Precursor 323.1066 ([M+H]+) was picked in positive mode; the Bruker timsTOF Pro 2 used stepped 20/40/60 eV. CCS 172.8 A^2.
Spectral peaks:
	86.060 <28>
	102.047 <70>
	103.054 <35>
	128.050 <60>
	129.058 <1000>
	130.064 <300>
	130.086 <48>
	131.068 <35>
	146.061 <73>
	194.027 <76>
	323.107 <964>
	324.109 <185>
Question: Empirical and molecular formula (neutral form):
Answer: C15H18N2O4S
Question: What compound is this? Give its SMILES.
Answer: CC1COC(CO)CN1S(=O)(=O)c1cccc2ncccc12
